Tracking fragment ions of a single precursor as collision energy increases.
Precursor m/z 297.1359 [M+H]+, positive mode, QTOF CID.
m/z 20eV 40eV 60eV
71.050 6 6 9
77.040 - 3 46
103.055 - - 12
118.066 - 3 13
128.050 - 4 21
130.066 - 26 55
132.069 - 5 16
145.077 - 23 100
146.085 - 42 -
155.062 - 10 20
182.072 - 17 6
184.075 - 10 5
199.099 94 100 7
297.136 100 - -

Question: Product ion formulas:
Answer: 199.099 C11H11N4+, 182.072 C11H8N3+, 155.062 C10H7N2+, 77.040 C6H5+
Question: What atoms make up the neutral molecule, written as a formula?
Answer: C16H16N4O2
Question: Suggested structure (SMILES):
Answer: Cc1c(C#N)nn(-c2ccccc2)c1NC(=O)C1CCCO1
Question: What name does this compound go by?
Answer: (2R)-N-(3-cyano-4-methyl-1-phenyl-1H-pyrazol-5-yl)oxolane-2-carboxamide
